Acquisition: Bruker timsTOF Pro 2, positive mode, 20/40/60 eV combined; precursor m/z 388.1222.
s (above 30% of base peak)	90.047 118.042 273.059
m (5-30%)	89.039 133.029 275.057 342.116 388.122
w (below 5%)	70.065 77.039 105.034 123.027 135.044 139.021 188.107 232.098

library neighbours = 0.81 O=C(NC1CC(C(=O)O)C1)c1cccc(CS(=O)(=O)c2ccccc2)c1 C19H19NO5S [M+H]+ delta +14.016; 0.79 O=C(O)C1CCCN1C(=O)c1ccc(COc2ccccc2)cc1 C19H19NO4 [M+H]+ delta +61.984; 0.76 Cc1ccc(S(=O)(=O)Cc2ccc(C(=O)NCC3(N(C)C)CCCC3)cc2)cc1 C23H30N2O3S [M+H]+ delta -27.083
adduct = [M+H]+
formula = C20H21NO5S
fragments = 342.116 C19H20NO3S+; 273.059 C15H13O3S+; 118.042 C8H6O+; 90.047 C7H6+; 89.039 C7H5+
neutral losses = CH2O2 (formic acid (or H2O + CO)) to 342.116
diagnostic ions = 105.034 = benzoyl, 70.065 = pyrrolinium (proline/pyrrolidine immonium)
smiles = c1cc(CS(=O)(=O)c2ccc(C)cc2)ccc1C(=O)N1CCCC1C(=O)O
